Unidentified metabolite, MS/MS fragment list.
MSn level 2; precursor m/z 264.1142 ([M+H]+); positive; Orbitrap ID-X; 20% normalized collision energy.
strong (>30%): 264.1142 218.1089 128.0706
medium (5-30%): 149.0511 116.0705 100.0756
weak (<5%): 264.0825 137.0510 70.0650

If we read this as [M+H]+, the neutral should be 264.1142 - 1.0073 = 263.1069 Da.
Elemental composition C13H14FN3O2 (-0.3 ppm, RDBE 8), picked from 10 formulas within 5 ppm.
Annotated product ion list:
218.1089 C12H13FN3+, loss of formic acid (or H2O + CO) (CH2O2)
149.0511 C8H6FN2+, loss of C5H9NO2
137.0510 C7H6FN2+, loss of C6H9NO2
128.0706 C6H10NO2+, loss of C7H5FN2
116.0705 C5H10NO2+, loss of C8H5FN2
100.0756 C5H10NO+, loss of C8H5FN2O
70.0650 C4H8N+, loss of C9H7FN2O2; pyrrolinium (proline/pyrrolidine immonium)
Fragment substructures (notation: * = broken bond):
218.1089 *C1CCCN1Cc1nc2c(F)cccc2[nH]1
149.0511 *Cc1nc2c(F)cccc2[nH]1
137.0510 *c1nc2c(F)cccc2[nH]1
128.0706 *CN1CCCC1C(=O)O
The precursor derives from (2R)-1-[(4-fluoro-1H-1,3-benzodiazol-2-yl)methyl]pyrrolidine-2-carboxylic acid (C13H14FN3O2), SMILES O=C(O)C1CCCN1Cc1nc2c(F)cccc2[nH]1.
